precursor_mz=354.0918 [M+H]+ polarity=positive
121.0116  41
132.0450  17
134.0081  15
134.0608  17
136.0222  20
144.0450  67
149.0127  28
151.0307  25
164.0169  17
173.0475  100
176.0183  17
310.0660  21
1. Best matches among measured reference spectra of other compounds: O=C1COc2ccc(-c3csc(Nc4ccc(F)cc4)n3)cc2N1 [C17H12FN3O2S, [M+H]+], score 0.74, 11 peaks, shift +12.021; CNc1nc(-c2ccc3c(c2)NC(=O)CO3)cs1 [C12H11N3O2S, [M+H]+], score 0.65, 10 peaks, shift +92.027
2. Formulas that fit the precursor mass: C26H11NO (+1.3 ppm), C18H15N3O3S (+3.1 ppm), C14H15N3O8 (-3.9 ppm); 103 CHNOPSFCl formulas within 10 ppm
3. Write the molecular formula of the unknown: C18H15N3O3S
4. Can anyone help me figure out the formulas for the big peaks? 310.0660 C16H12N3O2S+, 176.0183 C9H6NOS+, 134.0608 C8H8NO+, 132.0450 C8H6NO+
5. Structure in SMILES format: COc1cccc(Nc2nc(-c3ccc4c(c3)NC(=O)CO4)cs2)c1
6. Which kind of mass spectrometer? Bruker timsTOF Pro 2
7. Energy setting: 60 eV
8. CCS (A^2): 187.9
